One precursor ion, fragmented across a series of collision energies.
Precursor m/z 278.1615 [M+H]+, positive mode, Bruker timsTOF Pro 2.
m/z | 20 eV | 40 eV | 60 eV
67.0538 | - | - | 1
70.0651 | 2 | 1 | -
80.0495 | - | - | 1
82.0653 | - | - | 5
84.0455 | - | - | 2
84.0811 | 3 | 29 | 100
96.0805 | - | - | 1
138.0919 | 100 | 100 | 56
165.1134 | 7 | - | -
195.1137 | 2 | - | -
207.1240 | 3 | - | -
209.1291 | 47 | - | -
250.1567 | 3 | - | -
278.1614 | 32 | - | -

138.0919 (C8H12NO+) is most intense at low collision energy but is overtaken by 84.0811 (C5H10N+) at high collision energy.
1. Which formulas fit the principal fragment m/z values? 209.1291 C11H17N2O2+; 138.0919 C8H12NO+; 84.0811 C5H10N+
2. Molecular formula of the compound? C13H19N5O2
3. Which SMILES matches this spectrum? CC(=O)N1CC(C(=O)N2CCCC2Cn2ccnn2)C1
